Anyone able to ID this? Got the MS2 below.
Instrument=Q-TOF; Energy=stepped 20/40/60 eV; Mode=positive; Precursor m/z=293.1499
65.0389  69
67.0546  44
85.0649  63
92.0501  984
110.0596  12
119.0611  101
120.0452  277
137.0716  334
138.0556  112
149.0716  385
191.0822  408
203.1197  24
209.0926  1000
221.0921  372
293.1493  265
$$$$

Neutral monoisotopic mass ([M+H]+): 293.1499 - 1.0073 = 292.1426 Da
Formula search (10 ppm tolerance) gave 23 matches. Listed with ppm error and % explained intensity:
C15H20N2O4 +1.1 ppm, 100%
C8H20N8O2S -1.3 ppm, 73%
C13H22F2N2OS +1.8 ppm, 68%
C9H21N6O3P +4.6 ppm, 82%
C8H17FN8O3 +6.4 ppm, 82%
Fragment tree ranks C15H20N2O4 first (+1.1 ppm, RDBE 7).
The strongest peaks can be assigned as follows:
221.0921 C11H13N2O3+, loss of C4H8O
209.0926 C10H13N2O3+, loss of C5H8O
191.0822 C10H11N2O2+, loss of C5H10O2
149.0716 C8H9N2O+, loss of C7H12O3
137.0716 C7H9N2O+, loss of C8H12O3
120.0452 C7H6NO+, loss of C8H15NO3
92.0501 C6H6N+, loss of C9H15NO4
Interpreted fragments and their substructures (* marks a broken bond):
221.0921 *C(*)N(CCC(=O)O)C(=O)c1cccc(C)n1
209.0926 *N(CCC(=O)O)C(=O)c1cccc(C)n1
191.0822 *C(=O)CCN(*)C(=O)c1cccc(C)n1
149.0716 *CN(*)C(=O)c1cccc(C)n1
The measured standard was 3-[1-(6-methylpyridin-2-yl)-N-(oxan-4-yl)formamido]propanoic acid (C15H20N2O4), SMILES O1CCC(N(CCC(=O)O)C(=O)c2cccc(C)n2)CC1.
